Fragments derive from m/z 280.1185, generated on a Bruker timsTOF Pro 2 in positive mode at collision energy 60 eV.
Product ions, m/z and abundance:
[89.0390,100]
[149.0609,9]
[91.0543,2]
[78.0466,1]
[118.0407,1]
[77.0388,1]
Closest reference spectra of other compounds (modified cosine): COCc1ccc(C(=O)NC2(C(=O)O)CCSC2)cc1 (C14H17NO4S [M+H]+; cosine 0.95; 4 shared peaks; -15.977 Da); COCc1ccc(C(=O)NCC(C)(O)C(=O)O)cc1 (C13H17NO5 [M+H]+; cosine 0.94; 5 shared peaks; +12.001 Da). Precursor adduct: [M+H]+. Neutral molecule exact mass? 279.1107. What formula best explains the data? C14H17NO5. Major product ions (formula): 149.0609 C9H9O2+; 89.0390 C7H5+. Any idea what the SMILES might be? COCc1ccc(C(=O)N2CCOC(C(=O)O)C2)cc1. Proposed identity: 4-[4-(methoxymethyl)benzoyl]morpholine-2-carboxylic acid.
